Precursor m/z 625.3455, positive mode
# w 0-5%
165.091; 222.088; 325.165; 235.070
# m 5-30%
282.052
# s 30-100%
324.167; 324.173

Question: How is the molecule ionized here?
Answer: [2M+Na]+
Question: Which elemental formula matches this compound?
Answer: C17H23N3O2
Question: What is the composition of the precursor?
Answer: C34H46N6NaO4+
Question: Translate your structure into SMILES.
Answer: CC(=O)NC1CCN(C(=O)NC2CC2c2ccccc2)CC1
Question: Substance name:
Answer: 4-acetamido-N-(2-phenylcyclopropyl)piperidine-1-carboxamide
Question: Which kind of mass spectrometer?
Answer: Bruker timsTOF Pro 2
Question: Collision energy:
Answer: 40 eV
Question: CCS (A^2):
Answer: 234.5
